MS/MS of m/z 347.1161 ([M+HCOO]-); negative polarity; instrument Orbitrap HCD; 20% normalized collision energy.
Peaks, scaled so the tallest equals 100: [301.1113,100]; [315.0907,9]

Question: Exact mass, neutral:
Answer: 302.1186
Question: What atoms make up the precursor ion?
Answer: C18H20ClN2O3-
Question: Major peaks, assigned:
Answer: 301.1113 C17H18ClN2O-
Question: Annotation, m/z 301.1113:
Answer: C17H18ClN2O-
Question: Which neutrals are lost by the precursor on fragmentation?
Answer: CH2O2 (formic acid from the adduct) to 301.1113
Question: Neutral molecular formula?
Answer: C17H19ClN2O
Question: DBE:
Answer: 9
Question: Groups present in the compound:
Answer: amide; benzene ring; aryl chloride
Question: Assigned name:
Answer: 5-(4-chlorophenyl)-N-cyclopentyl-2-methyl-1H-pyrrole-3-carboxamide
Question: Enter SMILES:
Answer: Cc1[nH]c(-c2ccc(Cl)cc2)cc1C(=O)NC1CCCC1
